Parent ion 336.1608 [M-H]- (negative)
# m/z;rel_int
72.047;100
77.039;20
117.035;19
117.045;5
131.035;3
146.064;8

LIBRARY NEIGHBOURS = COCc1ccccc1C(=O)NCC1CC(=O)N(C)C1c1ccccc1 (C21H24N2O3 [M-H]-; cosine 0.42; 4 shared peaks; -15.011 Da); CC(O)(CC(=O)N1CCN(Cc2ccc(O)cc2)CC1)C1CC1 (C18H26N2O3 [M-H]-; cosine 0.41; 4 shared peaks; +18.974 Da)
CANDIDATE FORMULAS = C21H23NO3 (+0.8 ppm), C11H24FN7O2S (-4.6 ppm), C17H19N7O (+8.8 ppm); 37 CHNOPSFCl formulas within 10 ppm
FORMULA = C21H23NO3
FRAGMENTS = 146.064 C9H8NO-, 117.035 C8H5O-, 77.039 C6H5-, 72.047 C3H6NO-
GROUPS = carboxylic acid, amide, benzene ring
SMILES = c12ccccc1CCC(CC(=O)N(C)Cc1ccc(C(=O)O)cc1)C2
INSTRUMENT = Bruker timsTOF Pro 2
COLLISION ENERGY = 60 eV
CCS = 192.5
